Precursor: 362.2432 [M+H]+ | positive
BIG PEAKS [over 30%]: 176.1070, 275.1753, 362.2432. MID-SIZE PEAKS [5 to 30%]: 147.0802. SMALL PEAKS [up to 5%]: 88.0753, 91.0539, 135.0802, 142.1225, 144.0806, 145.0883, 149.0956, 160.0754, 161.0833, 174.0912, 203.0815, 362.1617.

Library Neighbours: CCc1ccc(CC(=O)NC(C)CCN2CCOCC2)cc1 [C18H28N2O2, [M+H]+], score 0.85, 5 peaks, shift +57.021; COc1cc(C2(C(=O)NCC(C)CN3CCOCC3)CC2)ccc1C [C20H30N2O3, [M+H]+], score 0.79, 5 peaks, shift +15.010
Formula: C20H31N3O3
Fragments: 275.1753 C16H23N2O2+; 203.0815 C11H11N2O2+; 176.1070 C11H14NO+; 161.0833 C10H11NO+; 147.0802 C10H11O+; 145.0883 C10H11N+
Neutral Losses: C4H9NO (morpholine) to 275.1753
Diagnostic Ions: 91.0539 = benzyl/tropylium
Smiles: COc1cccc2c1CCN(CC(=O)NCC(C)(C)N1CCOCC1)C2
Instrument: Orbitrap ID-X
Collision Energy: stepped or merged NCE 20/30/60
